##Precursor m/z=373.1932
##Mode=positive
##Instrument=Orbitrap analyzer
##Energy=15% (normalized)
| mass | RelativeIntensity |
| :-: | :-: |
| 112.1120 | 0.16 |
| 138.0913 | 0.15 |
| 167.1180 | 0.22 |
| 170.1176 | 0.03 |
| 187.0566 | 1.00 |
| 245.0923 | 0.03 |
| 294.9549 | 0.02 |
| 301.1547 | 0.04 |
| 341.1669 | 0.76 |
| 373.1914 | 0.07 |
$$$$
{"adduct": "[M+H]+", "formula": "C18H26F2N2O4", "smiles": "COc1ccc(CNC(=O)N2CCCC(C)(OC)CC2)cc1OC(F)F"}
